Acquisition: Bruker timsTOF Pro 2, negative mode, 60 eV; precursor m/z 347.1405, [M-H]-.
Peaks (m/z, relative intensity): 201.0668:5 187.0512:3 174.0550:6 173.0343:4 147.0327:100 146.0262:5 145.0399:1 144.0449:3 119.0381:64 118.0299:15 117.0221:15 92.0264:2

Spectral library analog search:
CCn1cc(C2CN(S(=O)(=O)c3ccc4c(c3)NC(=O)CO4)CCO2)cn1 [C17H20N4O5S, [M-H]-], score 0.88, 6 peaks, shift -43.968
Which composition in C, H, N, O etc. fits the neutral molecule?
C21H20N2O3
Major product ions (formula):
201.0668 C11H9N2O2-; 174.0550 C10H8NO2-; 173.0343 C9H5N2O2-; 147.0327 C8H5NO2-; 146.0262 C8H4NO2-; 119.0381 C7H5NO-; 118.0299 C7H4NO-; 117.0221 C7H3NO-
Give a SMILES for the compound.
N1C(=O)COc2ccc(C(=O)N(C3CC3)C3CCc4ccccc43)cc21
